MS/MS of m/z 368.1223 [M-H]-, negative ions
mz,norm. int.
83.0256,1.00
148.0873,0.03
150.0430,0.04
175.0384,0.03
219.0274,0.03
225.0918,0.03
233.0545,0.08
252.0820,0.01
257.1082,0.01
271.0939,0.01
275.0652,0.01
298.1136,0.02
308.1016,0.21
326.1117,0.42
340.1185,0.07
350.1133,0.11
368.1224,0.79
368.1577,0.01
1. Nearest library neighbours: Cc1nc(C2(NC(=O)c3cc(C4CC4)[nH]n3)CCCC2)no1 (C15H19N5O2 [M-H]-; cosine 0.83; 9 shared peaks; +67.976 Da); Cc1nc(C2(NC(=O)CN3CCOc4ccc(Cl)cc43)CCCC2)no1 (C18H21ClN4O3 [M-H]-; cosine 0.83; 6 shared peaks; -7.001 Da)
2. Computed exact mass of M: 369.1300
3. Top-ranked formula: C17H18F3N3O3
4. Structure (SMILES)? Cc1nc(C2(NC(=O)c3ccc(OCC(F)(F)F)cc3)CCCC2)no1
5. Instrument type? Bruker timsTOF Pro 2
6. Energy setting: 20 eV
7. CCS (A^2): 190.9
